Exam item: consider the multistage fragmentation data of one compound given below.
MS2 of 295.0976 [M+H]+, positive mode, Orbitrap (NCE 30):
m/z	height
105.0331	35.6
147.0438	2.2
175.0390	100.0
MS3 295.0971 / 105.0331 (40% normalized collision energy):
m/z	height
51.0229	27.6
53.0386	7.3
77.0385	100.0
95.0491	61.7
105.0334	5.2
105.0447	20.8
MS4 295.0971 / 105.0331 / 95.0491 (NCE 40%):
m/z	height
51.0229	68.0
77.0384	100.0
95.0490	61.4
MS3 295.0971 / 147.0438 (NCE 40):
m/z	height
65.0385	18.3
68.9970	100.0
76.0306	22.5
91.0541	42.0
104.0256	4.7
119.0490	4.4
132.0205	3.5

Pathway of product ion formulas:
C18H15O4+, minus C11H10O3 gives C7H5O+
C18H15O4+, minus C9H8O2 gives C9H7O2+
Q: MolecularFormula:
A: C18H14O4
Q: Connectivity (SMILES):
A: COc1c(C(=O)CC(=O)c2ccccc2)ccc2occc12
Q: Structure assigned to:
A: Pongamol
Q: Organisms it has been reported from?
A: Pongamia pinnata, Tephrosia purpurea, among others
